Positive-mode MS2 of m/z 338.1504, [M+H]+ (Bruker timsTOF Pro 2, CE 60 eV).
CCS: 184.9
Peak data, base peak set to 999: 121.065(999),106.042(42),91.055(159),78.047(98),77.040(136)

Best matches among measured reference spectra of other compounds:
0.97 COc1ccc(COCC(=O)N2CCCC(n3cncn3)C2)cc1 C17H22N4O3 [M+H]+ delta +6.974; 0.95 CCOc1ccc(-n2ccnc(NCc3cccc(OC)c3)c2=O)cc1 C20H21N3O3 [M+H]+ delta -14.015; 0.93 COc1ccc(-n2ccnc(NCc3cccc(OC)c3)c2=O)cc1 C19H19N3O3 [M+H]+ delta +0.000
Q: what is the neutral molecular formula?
C19H19N3O3
What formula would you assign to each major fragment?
121.065 C8H9O+, 91.055 C7H7+, 78.047 C6H6+, 77.040 C6H5+
Elucidated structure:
COc1ccc(CNc2nccn(-c3ccc(OC)cc3)c2=O)cc1
Which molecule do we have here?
1-(4-methoxyphenyl)-3-{[(4-methoxyphenyl)methyl]amino}-1,2-dihydropyrazin-2-one
